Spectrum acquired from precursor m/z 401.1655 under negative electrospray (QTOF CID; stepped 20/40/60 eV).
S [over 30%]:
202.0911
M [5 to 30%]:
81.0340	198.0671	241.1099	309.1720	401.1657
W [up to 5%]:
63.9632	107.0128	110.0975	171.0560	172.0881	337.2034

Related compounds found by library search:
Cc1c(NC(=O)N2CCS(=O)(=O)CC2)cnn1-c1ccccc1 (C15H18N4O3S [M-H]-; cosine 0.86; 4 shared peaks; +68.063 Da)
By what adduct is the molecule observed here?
[M-H]-
Formula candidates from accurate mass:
C20H26N4O3S (+0.5 ppm), C23H22F4N2 (+2.2 ppm), C15H21F3N8O2 (-2.9 ppm), C18H31ClF3O2P (+6.3 ppm); 123 CHNOPSFCl formulas within 10 ppm
Predicted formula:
C20H26N4O3S
Substructures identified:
sulfone, urea, benzene ring, pyrazole
Write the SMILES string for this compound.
O=C(Nc1cnn(Cc2ccccc2)c1)N1CCS(=O)(=O)C2(CCCCC2)C1
